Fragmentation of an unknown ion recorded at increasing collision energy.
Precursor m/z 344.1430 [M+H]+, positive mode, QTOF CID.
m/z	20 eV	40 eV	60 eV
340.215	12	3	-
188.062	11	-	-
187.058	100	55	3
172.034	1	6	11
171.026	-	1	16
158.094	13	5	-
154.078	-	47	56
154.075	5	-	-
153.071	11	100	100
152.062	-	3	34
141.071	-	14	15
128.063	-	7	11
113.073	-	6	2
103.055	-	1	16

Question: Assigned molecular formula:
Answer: C18H21N3O2S
Question: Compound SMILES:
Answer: C1CC(N)CN1C(=O)C(=O)NC(Cc1ccccc1)c1cccs1
Question: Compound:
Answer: 2-(3-aminopyrrolidin-1-yl)-2-oxo-N-[2-phenyl-1-(thiophen-2-yl)ethyl]acetamide
